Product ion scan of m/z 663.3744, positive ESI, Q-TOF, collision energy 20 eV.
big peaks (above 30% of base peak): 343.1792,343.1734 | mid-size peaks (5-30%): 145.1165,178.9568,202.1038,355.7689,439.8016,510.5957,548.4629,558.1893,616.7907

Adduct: [2M+Na]+
Neutral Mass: 320.1922
Formula: C18H28N2OS
Rdbe: 6
